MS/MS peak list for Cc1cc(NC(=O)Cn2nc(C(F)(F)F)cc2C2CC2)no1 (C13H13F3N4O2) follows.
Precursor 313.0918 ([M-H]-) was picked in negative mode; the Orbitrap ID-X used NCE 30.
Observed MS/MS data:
97.040 999
175.048 225
215.043 77
